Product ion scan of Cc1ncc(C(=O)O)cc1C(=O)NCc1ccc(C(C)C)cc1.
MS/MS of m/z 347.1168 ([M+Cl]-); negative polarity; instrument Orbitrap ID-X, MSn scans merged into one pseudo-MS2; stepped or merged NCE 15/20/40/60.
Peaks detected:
> 30 %: [41.9983 [CNO-] / 135.0564 [C7H7N2O-] / 267.1500 [C17H19N2O-] / 311.1400 [C18H19N2O3-]]
5–30 %: [92.0505 [C6H6N-]]
